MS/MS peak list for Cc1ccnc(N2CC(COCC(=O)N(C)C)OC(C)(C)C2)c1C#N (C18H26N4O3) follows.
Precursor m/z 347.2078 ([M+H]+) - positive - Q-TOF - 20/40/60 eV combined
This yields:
Major [above 30% of base peak]	172.0879, 275.1510, 347.2083
Moderate [5-30%]	86.0605, 146.0723, 200.1192, 244.1451, 329.1983
CCS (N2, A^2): 182.0
